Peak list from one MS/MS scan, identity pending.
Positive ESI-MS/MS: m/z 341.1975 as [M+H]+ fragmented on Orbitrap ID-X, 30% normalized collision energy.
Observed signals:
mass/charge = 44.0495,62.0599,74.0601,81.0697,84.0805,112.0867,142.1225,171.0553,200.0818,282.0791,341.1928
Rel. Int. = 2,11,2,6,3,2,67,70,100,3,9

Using [M+H]+, the arithmetic 341.1975 - 1.0073 gives 340.1902 Da for M.
With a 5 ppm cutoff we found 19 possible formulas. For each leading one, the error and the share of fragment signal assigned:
C10H26FN8O2P +0.5 ppm, 73%
C19H24N4O2 +0.9 ppm, 99%
C9H22F2N10O2 +2.0 ppm, 99%
Candidate C19H24N4O2 preferred (+0.9 ppm, RDBE 10); candidates such as C9H22F2N10O2 achieve the same coverage only with more heteroatom kinds.
Which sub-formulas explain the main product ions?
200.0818 C11H10N3O+, loss of C8H15NO
171.0553 C10H7N2O+, loss of C9H18N2O
142.1225 C8H16NO+, loss of C11H9N3O
81.0697 C6H9+, loss of C13H16N4O2
Fragment-to-structure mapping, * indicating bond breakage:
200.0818 *C(=O)Nc1cn(C)nc1-c1ccccc1
142.1225 *N1CCOC2(CCCC2)C1
81.0697 *CC1(*)CCCC1
Result: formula C19H24N4O2, SMILES Cn1cc(NC(=O)N2CCOC3(CCCC3)C2)c(-c2ccccc2)n1
Closely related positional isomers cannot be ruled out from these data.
